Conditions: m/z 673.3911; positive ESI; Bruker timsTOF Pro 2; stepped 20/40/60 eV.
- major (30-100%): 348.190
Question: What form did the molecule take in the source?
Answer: [2M+Na]+
Question: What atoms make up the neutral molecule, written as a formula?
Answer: C16H27N3O4
Question: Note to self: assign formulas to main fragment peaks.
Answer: 348.190 C16H27N3NaO4+
